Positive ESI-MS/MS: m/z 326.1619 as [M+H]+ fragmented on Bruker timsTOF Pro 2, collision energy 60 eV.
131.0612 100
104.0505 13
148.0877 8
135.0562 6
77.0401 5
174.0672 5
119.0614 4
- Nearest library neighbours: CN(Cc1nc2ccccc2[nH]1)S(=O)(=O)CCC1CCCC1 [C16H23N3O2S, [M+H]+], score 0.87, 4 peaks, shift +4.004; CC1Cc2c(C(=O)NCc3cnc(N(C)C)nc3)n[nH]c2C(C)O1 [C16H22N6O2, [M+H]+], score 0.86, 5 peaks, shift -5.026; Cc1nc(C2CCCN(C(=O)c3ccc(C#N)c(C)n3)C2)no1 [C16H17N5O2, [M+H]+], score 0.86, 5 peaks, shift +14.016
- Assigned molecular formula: C17H19N5O2
- Which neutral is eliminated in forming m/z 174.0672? C8H12N2O
- List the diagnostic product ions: 77.0401 = phenyl
- Top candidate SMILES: O1C(C)Cc2c(C(=O)NCc3ccc4[nH]cnc4c3)n[nH]c2C1C
- Structure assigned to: rac-(5R,7S)-N-[(1H-1,3-benzodiazol-5-yl)methyl]-5,7-dimethyl-1H,4H,5H,7H-pyrano[3,4-c]pyrazole-3-carboxamide
